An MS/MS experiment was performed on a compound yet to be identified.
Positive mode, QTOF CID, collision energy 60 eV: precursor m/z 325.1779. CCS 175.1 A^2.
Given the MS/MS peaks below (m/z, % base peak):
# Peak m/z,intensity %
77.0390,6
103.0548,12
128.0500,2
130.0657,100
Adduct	[M+H]+
Precursor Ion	C17H21N6O+
Diagnostic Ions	77.0390 = phenyl
Formula	C17H20N6O
Rdbe	11
Groups	amide; tertiary amine; benzene ring; indole; piperidine
Name	1-{1-[(1H-indol-4-yl)methyl]piperidin-3-yl}-1H-1,2,4-triazole-3-carboxamide
Smiles	NC(=O)c1ncn(C2CCCN(Cc3cccc4[nH]ccc34)C2)n1
